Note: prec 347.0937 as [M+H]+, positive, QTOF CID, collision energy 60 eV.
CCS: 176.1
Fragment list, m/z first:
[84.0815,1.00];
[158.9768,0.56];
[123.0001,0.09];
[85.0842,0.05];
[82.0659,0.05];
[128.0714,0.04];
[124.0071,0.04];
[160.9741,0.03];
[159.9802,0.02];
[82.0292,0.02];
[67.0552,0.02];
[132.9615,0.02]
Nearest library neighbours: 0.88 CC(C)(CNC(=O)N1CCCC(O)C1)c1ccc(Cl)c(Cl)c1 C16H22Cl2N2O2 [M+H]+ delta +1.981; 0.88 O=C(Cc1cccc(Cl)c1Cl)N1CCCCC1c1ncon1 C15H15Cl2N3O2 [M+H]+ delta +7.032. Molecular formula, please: C15H20Cl2N2O3. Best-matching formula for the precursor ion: C15H21Cl2N2O3+. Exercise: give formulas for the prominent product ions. 158.9768 C7H5Cl2+, 128.0714 C6H10NO2+, 124.0071 C7H5Cl+, 123.0001 C7H4Cl+, 84.0815 C5H10N+, 82.0659 C5H8N+. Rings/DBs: 6. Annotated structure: C1CC(OCCO)CN(C(=O)NCc2ccc(Cl)c(Cl)c2)C1.
